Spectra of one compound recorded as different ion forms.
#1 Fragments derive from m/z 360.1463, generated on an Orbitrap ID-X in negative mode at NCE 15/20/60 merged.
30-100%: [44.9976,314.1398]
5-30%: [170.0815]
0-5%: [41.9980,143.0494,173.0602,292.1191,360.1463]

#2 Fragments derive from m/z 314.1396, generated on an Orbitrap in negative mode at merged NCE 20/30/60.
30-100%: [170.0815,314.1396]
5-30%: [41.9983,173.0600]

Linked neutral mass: 315.1481 from 360.1463 as [M+HCOO]-; 315.1469 from 314.1396 as [M-H]-
FORMULA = C18H21NO4
FRAGMENTS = from the [M+HCOO]- precursor, 314.1398 C18H20NO4-; 170.0815 C8H12NO3-
SMILES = o1cccc1-c1ccc(C(O)CNC(=O)C2CCOCC2)cc1
